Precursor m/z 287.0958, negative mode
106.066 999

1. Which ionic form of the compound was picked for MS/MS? [M-H]-
2. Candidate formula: C16H17ClN2O
3. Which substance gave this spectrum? N-[(1S)-1-(2-chlorophenyl)ethyl]-2-(3-methylpyridin-4-yl)acetamide
4. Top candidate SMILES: Cc1cnccc1CC(=O)NC(C)c1ccccc1Cl
5. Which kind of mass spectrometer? Bruker timsTOF Pro 2
6. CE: 60 eV
7. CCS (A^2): 168.7
